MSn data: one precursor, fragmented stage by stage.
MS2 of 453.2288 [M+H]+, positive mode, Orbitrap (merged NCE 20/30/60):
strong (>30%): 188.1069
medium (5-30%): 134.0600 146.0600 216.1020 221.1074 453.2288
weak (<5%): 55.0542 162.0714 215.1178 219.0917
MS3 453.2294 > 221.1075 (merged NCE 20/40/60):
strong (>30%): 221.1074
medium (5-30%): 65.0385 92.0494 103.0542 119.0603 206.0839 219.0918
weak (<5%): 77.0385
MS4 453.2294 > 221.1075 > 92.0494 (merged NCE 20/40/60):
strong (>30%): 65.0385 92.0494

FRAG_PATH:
C28H29N4O2+ -(C13H16N2O2)-> C15H13N2+ -(C9H7N)-> C6H6N+
Formula: C28H28N4O2
Smiles: CC(C)C(C(=O)NC(Cc1ccccc1)c1nc2ccccc2[nH]1)N1Cc2ccccc2C1=O
